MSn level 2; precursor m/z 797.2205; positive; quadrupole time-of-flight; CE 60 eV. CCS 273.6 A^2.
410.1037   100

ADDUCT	[2M+Na]+
FORMULA	C20H19ClFN3O2
PRECURSOR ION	C40H38Cl2F2N6NaO4+
